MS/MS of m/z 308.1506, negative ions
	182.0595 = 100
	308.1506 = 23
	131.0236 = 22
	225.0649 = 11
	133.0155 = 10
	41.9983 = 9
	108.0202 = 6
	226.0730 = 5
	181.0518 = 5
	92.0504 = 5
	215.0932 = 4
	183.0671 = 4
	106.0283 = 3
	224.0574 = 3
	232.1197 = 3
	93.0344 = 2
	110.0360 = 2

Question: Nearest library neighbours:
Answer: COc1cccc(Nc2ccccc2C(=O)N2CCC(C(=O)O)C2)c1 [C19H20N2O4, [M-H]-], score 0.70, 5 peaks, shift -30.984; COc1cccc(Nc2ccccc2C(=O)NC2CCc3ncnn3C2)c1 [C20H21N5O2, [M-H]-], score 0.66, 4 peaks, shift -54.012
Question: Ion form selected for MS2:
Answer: [M-H]-
Question: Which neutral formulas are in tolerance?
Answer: C16H23NO5 (+0.8 ppm), C17H19N5O (-3.5 ppm), C11H24ClN5O3 (+3.6 ppm), C10H24N5O4P (+4.2 ppm), C9H21ClFN9 (-4.4 ppm); 11 CHNOPSFCl formulas within 5 ppm
Question: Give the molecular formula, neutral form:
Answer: C17H19N5O
Question: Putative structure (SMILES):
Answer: c1ccc(Oc2nc(NC3CCCCC3)c3[nH]cnc3n2)cc1
Question: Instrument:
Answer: Orbitrap ID-X
Question: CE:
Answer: 45% (normalized)
